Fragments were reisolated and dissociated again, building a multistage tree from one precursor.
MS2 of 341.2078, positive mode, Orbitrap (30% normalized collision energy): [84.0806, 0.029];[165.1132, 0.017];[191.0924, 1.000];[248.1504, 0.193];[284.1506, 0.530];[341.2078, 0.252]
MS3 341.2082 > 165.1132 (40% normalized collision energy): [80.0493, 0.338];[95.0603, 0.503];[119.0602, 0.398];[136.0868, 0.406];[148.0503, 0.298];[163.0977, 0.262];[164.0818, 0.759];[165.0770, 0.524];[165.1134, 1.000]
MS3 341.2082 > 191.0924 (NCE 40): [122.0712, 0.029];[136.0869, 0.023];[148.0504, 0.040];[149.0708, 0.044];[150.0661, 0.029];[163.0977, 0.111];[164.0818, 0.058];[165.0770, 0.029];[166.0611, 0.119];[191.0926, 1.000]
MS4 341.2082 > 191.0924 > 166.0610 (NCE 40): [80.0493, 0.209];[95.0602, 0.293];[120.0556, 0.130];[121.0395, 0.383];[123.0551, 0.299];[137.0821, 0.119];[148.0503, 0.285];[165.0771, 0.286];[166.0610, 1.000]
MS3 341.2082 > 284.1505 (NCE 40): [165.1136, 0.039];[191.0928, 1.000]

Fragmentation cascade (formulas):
C18H25N6O+ -(C10H12N2O)-> C8H13N4+
C18H25N6O+ -(C9H14N2)-> C9H11N4O+
C18H25N6O+ -(C3H7N)-> C15H18N5O+
State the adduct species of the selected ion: [M+H]+. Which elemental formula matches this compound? C18H24N6O. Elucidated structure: Cc1nc(N2CCN(C)CC2)nc(C)c1NC(=O)Nc1ccccc1.
